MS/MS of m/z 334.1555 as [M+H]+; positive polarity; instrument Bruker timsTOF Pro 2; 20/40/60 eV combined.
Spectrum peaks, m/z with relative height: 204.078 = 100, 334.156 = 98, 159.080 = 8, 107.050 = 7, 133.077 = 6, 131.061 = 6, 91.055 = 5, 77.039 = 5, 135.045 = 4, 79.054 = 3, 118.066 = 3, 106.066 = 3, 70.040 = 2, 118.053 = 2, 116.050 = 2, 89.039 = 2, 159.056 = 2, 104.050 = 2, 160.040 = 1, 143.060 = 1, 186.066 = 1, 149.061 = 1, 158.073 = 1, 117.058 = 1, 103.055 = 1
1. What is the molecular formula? C20H19N3O2
2. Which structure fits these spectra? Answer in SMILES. Cc1cc(C(=O)OC2(Cc3ccccc3)CC2)ccc1-n1cncn1
